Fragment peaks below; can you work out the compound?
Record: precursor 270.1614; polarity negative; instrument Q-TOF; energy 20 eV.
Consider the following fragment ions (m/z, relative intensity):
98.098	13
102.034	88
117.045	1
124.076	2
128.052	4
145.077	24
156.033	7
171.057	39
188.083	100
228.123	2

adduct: [M-H]-
formula: C16H21N3O
smiles: C=CCC(CC)NC(=O)NC(C)c1cccc(C#N)c1
name: 1-[1-(3-cyanophenyl)ethyl]-3-(hex-5-en-3-yl)urea
